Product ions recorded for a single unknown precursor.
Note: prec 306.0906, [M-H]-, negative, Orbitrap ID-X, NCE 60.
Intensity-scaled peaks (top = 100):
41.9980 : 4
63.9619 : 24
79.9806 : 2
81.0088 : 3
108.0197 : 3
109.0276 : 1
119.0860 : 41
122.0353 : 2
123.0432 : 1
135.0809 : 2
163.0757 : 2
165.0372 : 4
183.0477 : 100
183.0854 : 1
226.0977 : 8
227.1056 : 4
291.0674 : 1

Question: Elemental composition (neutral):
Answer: C14H17N3O3S
Question: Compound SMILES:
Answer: n1cc(NS(=O)(=O)c2c(C)cc(C)cc2C)cnc1OC
